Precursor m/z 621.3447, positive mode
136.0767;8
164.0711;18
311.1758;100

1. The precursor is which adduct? [2M+H]+
2. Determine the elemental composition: C19H22N2O2
3. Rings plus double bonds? 10
4. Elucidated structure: CCCOc1cccnc1C(=O)N1CCc2cc(C)c(C)cc21
5. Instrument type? Bruker timsTOF Pro 2
6. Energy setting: stepped 20/40/60 eV
7. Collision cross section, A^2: 233.9
